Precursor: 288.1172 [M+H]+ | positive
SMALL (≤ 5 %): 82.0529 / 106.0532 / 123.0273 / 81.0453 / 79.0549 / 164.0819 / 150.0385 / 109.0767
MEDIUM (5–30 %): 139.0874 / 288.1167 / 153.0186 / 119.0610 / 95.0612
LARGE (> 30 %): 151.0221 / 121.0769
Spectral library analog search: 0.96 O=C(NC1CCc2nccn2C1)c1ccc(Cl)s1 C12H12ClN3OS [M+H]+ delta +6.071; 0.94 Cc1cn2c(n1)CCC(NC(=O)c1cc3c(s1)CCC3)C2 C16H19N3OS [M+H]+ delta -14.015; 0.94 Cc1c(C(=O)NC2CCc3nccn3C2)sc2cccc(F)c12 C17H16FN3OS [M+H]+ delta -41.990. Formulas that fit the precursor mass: C15H17N3OS (+2.4 ppm), C7H13F4N7O (-6.4 ppm), C10H23FNO3PS (-7.3 ppm), C8H14FN9S (+7.8 ppm); 29 CHNOPSFCl formulas within 10 ppm. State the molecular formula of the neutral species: C15H17N3OS. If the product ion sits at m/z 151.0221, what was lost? C7H11N3. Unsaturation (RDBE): 9. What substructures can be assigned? amide; thiophene; imidazole. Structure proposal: O=C(NC1CCc2nccn2C1)c1cc2c(s1)CCC2. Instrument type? Bruker timsTOF Pro 2. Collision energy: 40 eV. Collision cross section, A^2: 171.3.
